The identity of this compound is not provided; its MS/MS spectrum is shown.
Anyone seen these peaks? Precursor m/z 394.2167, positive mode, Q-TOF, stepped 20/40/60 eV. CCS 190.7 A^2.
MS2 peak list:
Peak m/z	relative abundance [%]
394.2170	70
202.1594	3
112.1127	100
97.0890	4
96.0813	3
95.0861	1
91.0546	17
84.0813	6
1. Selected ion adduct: [M+H]+
2. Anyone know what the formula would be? C20H31N3O3S
3. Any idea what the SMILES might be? CC1(C)CCCNC1C(=O)NC1CCN(S(=O)(=O)Cc2ccccc2)CC1
